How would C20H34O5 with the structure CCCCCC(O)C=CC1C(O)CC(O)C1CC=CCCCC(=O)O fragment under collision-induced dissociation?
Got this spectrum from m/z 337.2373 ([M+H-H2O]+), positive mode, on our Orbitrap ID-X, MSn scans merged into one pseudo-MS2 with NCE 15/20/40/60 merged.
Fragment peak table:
{319.227, 291} (C20H31O3+);{301.216, 999} (C20H29O2+);{283.205, 423} (C20H27O+);{265.216, 276} (C17H29O2+);{257.189, 329} (C18H25O+);{131.085, 294} (C10H11+);{129.070, 253} (C10H9+);{105.070, 290} (C8H9+);
{91.054, 418} (C7H7+);{79.054, 264} (C6H7+);{67.054, 380} (C5H7+);{55.054, 230} (C4H7+)
